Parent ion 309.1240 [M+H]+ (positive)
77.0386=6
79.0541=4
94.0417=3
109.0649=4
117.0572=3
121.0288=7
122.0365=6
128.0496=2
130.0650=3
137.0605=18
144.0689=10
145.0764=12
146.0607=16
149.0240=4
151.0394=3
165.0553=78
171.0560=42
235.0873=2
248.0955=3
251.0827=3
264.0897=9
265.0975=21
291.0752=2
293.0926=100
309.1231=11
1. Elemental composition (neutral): C18H16N2O3
2. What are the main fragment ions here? 293.0926 C17H13N2O3+; 265.0975 C16H13N2O2+; 264.0897 C16H12N2O2+; 171.0560 C10H7N2O+; 165.0553 C9H9O3+; 145.0764 C9H9N2+; 144.0689 C9H8N2+; 137.0605 C8H9O2+
3. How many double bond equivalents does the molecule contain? 12
4. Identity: 3,4-dimethoxy-N-(quinolin-3-yl)benzamide
5. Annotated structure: COc1ccc(C(=O)Nc2cnc3ccccc3c2)cc1OC
6. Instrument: Bruker timsTOF Pro 2
7. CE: 40 eV
8. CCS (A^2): 178.4
